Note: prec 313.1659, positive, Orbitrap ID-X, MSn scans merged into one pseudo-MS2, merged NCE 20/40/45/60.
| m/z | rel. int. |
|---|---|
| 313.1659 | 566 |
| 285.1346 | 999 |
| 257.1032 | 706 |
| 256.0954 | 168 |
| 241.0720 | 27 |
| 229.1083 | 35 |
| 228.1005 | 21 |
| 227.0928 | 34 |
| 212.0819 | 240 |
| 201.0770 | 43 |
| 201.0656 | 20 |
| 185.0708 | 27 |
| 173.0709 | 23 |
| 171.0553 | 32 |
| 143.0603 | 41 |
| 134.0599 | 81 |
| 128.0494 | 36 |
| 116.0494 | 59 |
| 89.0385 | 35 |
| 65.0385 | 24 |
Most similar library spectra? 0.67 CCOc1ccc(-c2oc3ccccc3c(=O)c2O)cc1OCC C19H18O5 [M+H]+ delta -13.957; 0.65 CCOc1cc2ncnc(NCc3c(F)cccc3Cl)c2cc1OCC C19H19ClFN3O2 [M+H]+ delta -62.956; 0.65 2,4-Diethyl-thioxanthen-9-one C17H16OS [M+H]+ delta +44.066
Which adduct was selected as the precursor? [M+H]+
Molecular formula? C17H20N4O2
Main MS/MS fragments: 285.1346 C15H17N4O2+, 257.1032 C13H13N4O2+, 256.0954 C13H12N4O2+
Which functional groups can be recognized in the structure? benzene ring, pyrazole
Molecular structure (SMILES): CCOc1ccc(-n2nc3c(OCC)nnc(C)c3c2C)cc1
